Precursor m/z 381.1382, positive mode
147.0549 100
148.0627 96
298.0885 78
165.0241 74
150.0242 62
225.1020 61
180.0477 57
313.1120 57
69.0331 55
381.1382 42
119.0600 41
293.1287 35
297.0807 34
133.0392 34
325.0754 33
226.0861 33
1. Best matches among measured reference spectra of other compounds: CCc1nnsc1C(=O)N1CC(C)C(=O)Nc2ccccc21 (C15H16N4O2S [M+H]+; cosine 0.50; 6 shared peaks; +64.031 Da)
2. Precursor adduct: [M+H]+
3. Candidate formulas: C21H26Cl2O2 (-0.2 ppm), C20H20N4O2S (+0.6 ppm), C14H25ClF4N2OS (-0.8 ppm), C28H16N2 (-1.1 ppm); 67 CHNOPSFCl formulas within 5 ppm
4. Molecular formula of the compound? C20H20N4O2S
5. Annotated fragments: 313.1120 C16H17N4OS+, 297.0807 C15H13N4OS+, 69.0331 C4H5O+
6. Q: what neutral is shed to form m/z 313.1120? C4H4O
7. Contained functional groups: amide, methoxy, aniline nitrogen, benzene ring
8. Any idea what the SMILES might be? COc1ccc(N(C)c2nnc(-c3ccc(NC(=O)C4CC4)cc3)s2)cc1
9. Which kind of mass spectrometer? Orbitrap ID-X
10. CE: 60% (normalized)
